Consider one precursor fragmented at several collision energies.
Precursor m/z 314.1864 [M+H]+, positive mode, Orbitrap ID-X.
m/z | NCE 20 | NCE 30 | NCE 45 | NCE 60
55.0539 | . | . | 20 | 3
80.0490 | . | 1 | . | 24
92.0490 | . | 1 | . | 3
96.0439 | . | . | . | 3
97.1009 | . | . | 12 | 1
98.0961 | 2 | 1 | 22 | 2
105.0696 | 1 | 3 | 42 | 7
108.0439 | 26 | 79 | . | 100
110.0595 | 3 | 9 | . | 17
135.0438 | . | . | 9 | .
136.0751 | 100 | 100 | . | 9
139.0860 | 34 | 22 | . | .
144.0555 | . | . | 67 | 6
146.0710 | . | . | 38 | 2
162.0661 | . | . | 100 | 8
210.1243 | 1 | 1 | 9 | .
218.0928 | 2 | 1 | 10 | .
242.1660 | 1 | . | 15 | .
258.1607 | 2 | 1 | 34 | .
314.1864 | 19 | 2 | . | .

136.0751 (C8H10NO+) dominates at low energy and 108.0439 (C6H6NO+) at high energy.
For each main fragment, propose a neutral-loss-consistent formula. 258.1607 C15H20N3O+, 242.1660 C15H20N3+, 218.0928 C11H12N3O2+, 162.0661 C8H8N3O+, 146.0710 C8H8N3+, 144.0555 C8H6N3+, 139.0860 C7H11N2O+, 136.0751 C8H10NO+
Neutral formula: C18H23N3O2
What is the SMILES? CCOc1ncccc1CN(C)C(=O)NCCc1ccccc1
Name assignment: 3-[(2-ETHOXYPYRIDIN-3-YL)METHYL]-3-METHYL-1-(2-PHENYLETHYL)UREA
